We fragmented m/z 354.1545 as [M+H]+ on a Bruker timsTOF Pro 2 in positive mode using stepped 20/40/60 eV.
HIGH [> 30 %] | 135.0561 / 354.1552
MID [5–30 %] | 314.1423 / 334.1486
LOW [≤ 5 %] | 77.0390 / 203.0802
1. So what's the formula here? C16H18F3N5O
2. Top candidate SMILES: n1c(C(=O)N2CCCC(c3ncc(C(F)(F)F)[nH]3)C2)cc2n1CCC2
